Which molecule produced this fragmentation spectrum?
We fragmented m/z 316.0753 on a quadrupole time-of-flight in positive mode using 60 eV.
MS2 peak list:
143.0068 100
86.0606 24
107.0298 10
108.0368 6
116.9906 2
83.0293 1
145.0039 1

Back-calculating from [M+H]+, 316.0753 - 1.0073 yields a neutral mass of 315.0680 Da.
Of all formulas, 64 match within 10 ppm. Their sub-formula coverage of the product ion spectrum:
C14H15ClFNO4 +2.1 ppm, 99%
C12H14FN3O4S -2.8 ppm, 100%
C10H8F3N7O2 -3.6 ppm, 100%
C11H12F2N5O2P -5.2 ppm, 100%
C12H12ClF2N5O -5.8 ppm, 100%
Fragment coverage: C14H15ClFNO4 equals C10H8F3N7O2. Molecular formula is C14H15ClFNO4 (+2.1 ppm, RDBE 7).
MS2 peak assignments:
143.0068 C7H5ClF+, loss of C7H11NO4
108.0368 C7H5F+, loss of C7H11ClNO4
107.0298 C7H4F+, loss of C7H12ClNO4
86.0606 C4H8NO+, loss of C10H8ClFO3
Bond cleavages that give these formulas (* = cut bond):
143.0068 *Cc1c(F)cccc1Cl
108.0368 *Cc1c(*)cccc1F
107.0298 *Cc1c(*)cccc1F
86.0606 *C1COCCN1*
Annotation: O=C(O)CC1COCCN1C(=O)Cc1c(F)cccc1Cl, C14H15ClFNO4
